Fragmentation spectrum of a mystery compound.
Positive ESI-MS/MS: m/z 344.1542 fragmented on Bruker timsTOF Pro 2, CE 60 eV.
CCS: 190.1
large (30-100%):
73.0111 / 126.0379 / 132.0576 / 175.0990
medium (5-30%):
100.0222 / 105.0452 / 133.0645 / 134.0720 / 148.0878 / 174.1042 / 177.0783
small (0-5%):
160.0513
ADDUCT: [M+H]+
PRECURSOR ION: C17H22N5OS+
FORMULA: C17H21N5OS
RDBE: 10
GROUPS: amide, pyridine, pyrazole, thiazole
SMILES: Cc1cc(C(=O)NC(C)c2ncc(C)s2)c2cnn(C(C)C)c2n1
NAME: 6-methyl-N-[1-(5-methyl-1,3-thiazol-2-yl)ethyl]-1-(propan-2-yl)-1H-pyrazolo[3,4-b]pyridine-4-carboxamide
